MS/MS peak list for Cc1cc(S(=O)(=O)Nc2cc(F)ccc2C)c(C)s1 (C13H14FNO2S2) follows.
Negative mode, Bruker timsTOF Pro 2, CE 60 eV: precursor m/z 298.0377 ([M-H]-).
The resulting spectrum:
+++ [above 30% of base peak]: 110.019 [C6H6S-] 124.057 [C7H7FN-]
++ [5-30%]: 109.011 [C6H5S-] 111.028 [C6H7S-]
+ [below 5%]: 104.049 [C7H6N-]
